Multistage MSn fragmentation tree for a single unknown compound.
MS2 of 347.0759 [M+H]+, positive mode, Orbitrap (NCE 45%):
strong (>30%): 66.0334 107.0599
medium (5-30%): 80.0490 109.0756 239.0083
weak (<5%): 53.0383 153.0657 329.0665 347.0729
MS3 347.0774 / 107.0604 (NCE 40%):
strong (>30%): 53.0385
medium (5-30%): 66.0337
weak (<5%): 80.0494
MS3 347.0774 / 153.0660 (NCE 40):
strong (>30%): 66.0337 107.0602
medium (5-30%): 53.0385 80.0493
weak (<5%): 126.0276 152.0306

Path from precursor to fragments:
C16H13F2N4OS+, minus C10H6F2N2OS gives C6H7N2+
1. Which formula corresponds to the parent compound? C16H12F2N4OS
2. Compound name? N-[4-(2,4-Difluorophenyl)-1,3-thiazol-2-yl]-5,6-dimethylpyrimidine-4-carboxamide
3. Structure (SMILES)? Cc1ncnc(C(=O)Nc2nc(-c3ccc(F)cc3F)cs2)c1C
